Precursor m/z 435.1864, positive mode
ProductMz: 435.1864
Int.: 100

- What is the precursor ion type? [M+H]+
- Neutral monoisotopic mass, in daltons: 434.1788
- Possible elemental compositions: C19H21F3N8O (+0.2 ppm), C21H27FN4O3S (+0.8 ppm), C14H27FN10OS2 (-0.8 ppm), C12H28ClFN8O6 (-3.0 ppm), C20H31FO7S (+3.8 ppm); 94 CHNOPSFCl formulas within 5 ppm
- Molecular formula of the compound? C21H27FN4O3S
- Instrument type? Orbitrap ID-X
- Energy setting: NCE 20
